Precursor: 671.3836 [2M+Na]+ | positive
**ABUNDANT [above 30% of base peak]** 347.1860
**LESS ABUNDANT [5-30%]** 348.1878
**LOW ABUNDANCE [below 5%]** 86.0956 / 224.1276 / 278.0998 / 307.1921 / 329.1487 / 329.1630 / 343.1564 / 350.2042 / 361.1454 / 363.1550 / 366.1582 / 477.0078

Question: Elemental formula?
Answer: C16H25FN4O2
Question: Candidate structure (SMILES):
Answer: CC(C)C(O)CC(=O)N(C)CC1CC(F)CN1c1ccncn1
Question: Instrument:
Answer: Bruker timsTOF Pro 2
Question: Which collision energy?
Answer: 40 eV
Question: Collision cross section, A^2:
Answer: 244.1
